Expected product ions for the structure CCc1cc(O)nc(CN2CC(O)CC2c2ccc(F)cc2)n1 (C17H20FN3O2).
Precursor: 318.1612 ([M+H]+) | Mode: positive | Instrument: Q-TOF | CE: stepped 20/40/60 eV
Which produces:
318.1620, 1.00
300.1512, 0.44
163.0796, 0.42
162.0721, 0.33
125.0715, 0.31
196.1084, 0.26
109.0453, 0.24
138.0791, 0.20
194.0983, 0.14
98.0606, 0.14
146.0531, 0.12
178.0982, 0.12
135.0594, 0.10
176.0875, 0.08
139.0865, 0.08
147.0605, 0.08
Ion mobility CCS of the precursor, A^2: 171.8
